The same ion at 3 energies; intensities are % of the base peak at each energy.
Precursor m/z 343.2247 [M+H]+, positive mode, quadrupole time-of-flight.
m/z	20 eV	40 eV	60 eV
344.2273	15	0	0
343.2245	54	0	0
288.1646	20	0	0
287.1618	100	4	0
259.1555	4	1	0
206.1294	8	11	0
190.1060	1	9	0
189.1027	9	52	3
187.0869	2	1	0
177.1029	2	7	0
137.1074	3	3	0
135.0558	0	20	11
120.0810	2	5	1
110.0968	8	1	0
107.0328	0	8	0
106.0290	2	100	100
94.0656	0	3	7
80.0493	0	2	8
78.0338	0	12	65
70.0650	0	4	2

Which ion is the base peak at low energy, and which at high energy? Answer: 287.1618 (C14H19N6O+) and 106.0290 (C6H4NO+), respectively.
Major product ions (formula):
287.1618 C14H19N6O+, 206.1294 C11H16N3O+, 189.1027 C11H13N2O+, 135.0558 C7H7N2O+, 106.0290 C6H4NO+, 78.0338 C5H4N+
Deduce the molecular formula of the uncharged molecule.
C18H26N6O
Deduced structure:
CC(C)(C)n1cc(CNC2CCN(C(=O)c3ccncc3)CC2)nn1
Which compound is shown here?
N-[(1-tert-butyl-1H-1,2,3-triazol-4-yl)methyl]-1-(pyridine-4-carbonyl)piperidin-4-amine
